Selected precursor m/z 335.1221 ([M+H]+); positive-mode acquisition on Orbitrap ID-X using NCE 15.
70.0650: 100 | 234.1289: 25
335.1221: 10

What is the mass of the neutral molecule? 334.1151
Which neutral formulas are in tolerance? C17H19FN2O2S (-0.9 ppm), C10H23ClN2O8 (+1.6 ppm), C15H13F3N6 (-1.7 ppm), C12H22F4N2S2 (-3.7 ppm), C16H18N2O6 (-5.0 ppm); 36 CHNOPSFCl formulas within 5 ppm
What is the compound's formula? C17H19FN2O2S
Groups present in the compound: amide; benzene ring; pyrrolidine; thiazole; aryl fluoride
Best-matching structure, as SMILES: Cc1ccc(CCC(=O)N2CCC(Oc3nccs3)C2)cc1F
Compound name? 3-(3-fluoro-4-methylphenyl)-1-[3-(1,3-thiazol-2-yloxy)pyrrolidin-1-yl]propan-1-one
